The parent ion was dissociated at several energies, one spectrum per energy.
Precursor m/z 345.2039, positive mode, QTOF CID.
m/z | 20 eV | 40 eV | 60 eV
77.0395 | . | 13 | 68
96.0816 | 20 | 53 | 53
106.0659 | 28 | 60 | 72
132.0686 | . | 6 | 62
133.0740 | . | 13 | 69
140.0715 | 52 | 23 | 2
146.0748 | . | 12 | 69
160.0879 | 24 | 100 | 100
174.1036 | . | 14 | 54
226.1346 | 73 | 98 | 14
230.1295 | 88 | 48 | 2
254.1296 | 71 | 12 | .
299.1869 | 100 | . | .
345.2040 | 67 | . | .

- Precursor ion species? [M+H]+
- Write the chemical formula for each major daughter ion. 140.0715 C7H10NO2+, 106.0659 C7H8N+, 96.0816 C6H10N+, 77.0395 C6H5+
- What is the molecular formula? C17H24N6O2
- What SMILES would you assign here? Cc1ccc(-n2nnnc2N2CCCC(O)(CC(=O)N(C)C)C2)cc1
